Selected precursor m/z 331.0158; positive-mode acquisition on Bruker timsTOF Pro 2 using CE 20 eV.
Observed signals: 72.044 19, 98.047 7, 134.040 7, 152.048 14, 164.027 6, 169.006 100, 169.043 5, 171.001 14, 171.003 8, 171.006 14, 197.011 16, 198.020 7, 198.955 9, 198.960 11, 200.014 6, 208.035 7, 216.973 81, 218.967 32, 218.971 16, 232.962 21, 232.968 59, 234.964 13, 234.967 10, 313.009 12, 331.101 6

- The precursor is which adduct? [M+H]+
- Calc. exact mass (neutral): 330.0077
- Write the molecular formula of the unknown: C12H11ClN2O5S
- From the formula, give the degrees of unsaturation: 8
- What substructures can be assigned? carboxylic acid; aniline nitrogen; sulfonamide; benzene ring; aryl chloride
- Any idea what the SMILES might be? O=S(=O)(Nc1cnoc1C)c1cc(Cl)c(C)c(C(=O)O)c1
- Name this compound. 3-chloro-2-methyl-5-[(5-methyl-1,2-oxazol-4-yl)sulfamoyl]benzoic acid
